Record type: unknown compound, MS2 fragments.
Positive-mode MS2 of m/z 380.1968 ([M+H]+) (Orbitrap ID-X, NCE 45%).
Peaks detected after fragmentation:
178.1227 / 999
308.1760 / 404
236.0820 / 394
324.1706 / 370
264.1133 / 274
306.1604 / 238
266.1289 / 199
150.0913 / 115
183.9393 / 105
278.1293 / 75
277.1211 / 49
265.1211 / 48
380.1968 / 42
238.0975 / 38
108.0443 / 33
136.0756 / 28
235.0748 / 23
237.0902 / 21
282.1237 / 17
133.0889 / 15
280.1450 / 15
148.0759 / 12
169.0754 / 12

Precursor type [M+H]+; M(neutral) = 380.1968 - 1.0073 = 379.1895 Da.
28 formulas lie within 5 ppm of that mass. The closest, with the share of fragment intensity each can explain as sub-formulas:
C22H25N3O3 -0.2 ppm, 97%
C13H27FN7O3P -0.5 ppm, 93%
C14H27ClFN7O2 -0.9 ppm, 91%
C15H22FN9O2 +3.9 ppm, 85%
Looks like C22H25N3O3 is the answer: fragments fit, -0.2 ppm, RDBE 12.
Proposed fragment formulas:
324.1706 C19H22N3O2+, loss of C3H4O
308.1760 C19H22N3O+, loss of C3H4O2
306.1604 C19H20N3O+, loss of C3H6O2 (methyl acetate or propionic acid)
278.1293 C17H16N3O+, loss of C5H10O2
266.1289 C16H16N3O+, loss of C6H10O2
264.1133 C16H14N3O+, loss of C6H12O2
238.0975 C14H12N3O+, loss of C8H14O2
178.1227 C11H16NO+, loss of C11H10N2O2
150.0913 C9H12NO+, loss of C13H14N2O2
Everything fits ethyl 4-[(4-ethoxyphenyl)(propyl)amino]quinazoline-2-carboxylate, C22H25N3O3, SMILES CCCN(c1ccc(OCC)cc1)c1nc(C(=O)OCC)nc2ccccc12.
